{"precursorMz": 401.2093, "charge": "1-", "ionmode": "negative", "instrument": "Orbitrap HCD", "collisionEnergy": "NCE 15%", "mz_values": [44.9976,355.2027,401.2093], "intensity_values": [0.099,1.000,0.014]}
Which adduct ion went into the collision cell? [M+HCOO]-. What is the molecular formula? C21H28N2O3. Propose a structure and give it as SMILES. O1CCC2(CC2C(=O)NC2(C(N)=O)CCC(C)(C)CC2)c2ccccc21.
